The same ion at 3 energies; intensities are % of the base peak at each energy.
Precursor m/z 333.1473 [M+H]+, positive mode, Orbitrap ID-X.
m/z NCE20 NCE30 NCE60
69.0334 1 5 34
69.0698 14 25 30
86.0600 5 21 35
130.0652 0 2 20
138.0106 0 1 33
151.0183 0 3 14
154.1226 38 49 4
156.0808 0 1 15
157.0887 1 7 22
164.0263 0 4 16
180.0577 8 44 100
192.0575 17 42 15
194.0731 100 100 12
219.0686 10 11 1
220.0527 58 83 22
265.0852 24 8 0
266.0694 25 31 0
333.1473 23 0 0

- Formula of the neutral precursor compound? C17H21ClN4O
- 2D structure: c1cc(-n2nnc(C(=O)NC3CCCC3)c2CCC)ccc1Cl
- Name: 1-(4-chlorophenyl)-N-cyclopentyl-5-propyl-1H-1,2,3-triazole-4-carboxamide
